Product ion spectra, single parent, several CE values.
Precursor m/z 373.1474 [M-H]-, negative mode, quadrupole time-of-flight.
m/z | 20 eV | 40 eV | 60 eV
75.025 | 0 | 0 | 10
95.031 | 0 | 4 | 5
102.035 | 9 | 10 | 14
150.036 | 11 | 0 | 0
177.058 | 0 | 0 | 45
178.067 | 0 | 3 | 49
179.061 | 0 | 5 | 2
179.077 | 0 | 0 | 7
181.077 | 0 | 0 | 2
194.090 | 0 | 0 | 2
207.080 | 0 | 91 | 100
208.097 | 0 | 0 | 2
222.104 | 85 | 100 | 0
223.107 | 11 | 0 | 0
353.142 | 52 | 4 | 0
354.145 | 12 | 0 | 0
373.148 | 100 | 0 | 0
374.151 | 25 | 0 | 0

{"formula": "C22H19FN4O", "smiles": "Cc1nn(C)c2nc(-c3ccccc3)cc(C(=O)NCc3ccccc3F)c12"}
